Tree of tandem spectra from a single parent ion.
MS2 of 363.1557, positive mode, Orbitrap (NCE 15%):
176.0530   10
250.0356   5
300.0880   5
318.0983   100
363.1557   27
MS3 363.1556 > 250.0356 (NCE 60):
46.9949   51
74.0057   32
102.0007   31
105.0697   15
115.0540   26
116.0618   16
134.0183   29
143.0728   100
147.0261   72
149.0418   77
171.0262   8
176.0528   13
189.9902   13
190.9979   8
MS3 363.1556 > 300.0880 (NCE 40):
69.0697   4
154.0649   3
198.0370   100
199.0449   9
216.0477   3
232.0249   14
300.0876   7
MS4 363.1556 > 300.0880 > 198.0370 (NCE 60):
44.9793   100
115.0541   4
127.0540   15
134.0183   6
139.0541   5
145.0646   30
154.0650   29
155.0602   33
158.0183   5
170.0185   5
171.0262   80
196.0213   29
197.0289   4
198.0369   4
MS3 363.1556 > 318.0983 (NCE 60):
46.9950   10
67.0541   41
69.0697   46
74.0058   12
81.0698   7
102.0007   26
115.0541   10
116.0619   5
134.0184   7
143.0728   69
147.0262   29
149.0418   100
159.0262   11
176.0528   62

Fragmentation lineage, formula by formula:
C19H27N2OS2+ -(C7H15N)-> C12H12NOS2+
C19H27N2OS2+ -(C2H9NO)-> C17H18NS2+ -(C5H10S)-> C12H8NS+
C19H27N2OS2+ -(C2H7N)-> C17H20NOS2+
Ion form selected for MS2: [M+H]+. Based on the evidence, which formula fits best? C19H26N2OS2. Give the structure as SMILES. CN(C)C(CNC(=O)CSC1CCCC1)c1csc2ccccc12.
